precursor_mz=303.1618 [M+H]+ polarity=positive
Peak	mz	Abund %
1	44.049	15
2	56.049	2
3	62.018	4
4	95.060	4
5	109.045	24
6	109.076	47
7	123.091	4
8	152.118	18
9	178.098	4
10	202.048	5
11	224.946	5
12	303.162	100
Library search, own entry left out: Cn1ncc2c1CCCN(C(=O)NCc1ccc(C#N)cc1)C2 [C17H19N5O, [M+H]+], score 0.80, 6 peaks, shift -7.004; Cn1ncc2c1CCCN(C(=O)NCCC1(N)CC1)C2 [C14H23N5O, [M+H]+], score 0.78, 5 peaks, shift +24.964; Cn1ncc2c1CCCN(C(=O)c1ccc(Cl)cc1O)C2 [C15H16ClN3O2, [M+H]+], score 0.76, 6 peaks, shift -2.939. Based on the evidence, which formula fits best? C16H19FN4O. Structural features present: urea; benzene ring; pyrazole; aryl fluoride. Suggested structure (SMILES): Cn1ncc2c1CCCN(C(=O)NCc1ccc(F)cc1)C2. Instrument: Orbitrap ID-X. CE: merged NCE 15/20/30/60.
